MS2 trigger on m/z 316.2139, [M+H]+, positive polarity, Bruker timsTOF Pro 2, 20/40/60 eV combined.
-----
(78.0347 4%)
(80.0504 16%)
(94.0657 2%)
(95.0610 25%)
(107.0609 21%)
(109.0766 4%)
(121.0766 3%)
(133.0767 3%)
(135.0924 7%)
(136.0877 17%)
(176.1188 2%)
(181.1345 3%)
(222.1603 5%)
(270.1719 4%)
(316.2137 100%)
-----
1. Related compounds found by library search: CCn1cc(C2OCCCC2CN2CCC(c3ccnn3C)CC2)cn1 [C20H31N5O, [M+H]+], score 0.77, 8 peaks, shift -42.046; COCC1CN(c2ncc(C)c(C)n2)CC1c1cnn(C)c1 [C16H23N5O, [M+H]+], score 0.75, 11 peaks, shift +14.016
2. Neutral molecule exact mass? 315.2059
3. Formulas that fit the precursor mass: C14H26FN5O2 (-1.4 ppm), C17H25N5O (+2.3 ppm), C16H29NO5 (+6.5 ppm); 10 CHNOPSFCl formulas within 10 ppm
4. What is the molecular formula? C17H25N5O
5. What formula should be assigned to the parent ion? C17H26N5O+
6. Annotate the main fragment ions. 136.0877 C7H10N3+, 107.0609 C6H7N2+, 95.0610 C5H7N2+
7. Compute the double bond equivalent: 8
8. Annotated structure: CCOCC1CN(Cc2ccnc(N)c2)CC1c1cnn(C)c1
